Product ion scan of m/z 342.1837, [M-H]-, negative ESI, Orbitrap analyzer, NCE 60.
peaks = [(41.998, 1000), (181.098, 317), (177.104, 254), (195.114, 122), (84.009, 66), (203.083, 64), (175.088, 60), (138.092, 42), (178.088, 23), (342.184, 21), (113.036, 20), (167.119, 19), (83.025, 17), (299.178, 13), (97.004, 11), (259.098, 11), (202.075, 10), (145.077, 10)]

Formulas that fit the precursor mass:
C16H26FN3O4 (+0.7 ppm), C12H31ClN5O2P (+1.7 ppm), C19H25N3O3 (+4.0 ppm); 20 CHNOPSFCl formulas within 5 ppm
What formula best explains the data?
C19H25N3O3
Rings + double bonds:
9
In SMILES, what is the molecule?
Cc1ccc(CNC(=O)CN2C(=O)NC3(CCCCC3C)C2=O)cc1
